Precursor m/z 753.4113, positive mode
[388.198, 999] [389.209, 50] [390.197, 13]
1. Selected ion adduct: [2M+Na]+
2. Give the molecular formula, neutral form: C22H27N3O2
3. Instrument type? Bruker timsTOF Pro 2
4. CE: 20 eV
5. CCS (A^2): 266.6
